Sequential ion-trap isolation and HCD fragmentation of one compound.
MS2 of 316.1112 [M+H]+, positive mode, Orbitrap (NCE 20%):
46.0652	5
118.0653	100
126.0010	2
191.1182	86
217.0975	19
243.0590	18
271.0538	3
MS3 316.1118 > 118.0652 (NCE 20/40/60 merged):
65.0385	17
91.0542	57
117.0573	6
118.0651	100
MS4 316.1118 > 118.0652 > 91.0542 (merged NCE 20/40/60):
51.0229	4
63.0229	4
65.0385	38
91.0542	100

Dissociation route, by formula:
C16H18N3O2S+ -(C8H10N2O2S)-> C8H8N+ -(CHN)-> C7H7+
{"formula": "C16H17N3O2S", "smiles": "CCNC(=O)C1Cc2ccccc2N1C(=O)Nc1cccs1"}
